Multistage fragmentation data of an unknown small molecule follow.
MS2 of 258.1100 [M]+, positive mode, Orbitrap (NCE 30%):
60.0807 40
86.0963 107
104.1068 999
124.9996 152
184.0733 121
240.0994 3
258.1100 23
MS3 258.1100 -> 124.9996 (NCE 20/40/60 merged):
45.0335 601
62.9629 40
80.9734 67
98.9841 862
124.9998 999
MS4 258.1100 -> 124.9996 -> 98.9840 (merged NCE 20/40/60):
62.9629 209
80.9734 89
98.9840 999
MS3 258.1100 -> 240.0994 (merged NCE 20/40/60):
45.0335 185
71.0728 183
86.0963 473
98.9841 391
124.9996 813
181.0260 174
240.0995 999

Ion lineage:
C8H21NO6P+ -(C6H15NO2)-> C2H6O4P+ -(C2H2)-> H4O4P+
C8H21NO6P+ -(H2O)-> C8H19NO5P+
FORMULA	C8H21NO6P+
NAME	Choline Alfoscerate
SMILES	C[N+](C)(C)CCOP(=O)(O)OCC(O)CO
REPORTED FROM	Homo sapiens, Caenorhabditis elegans
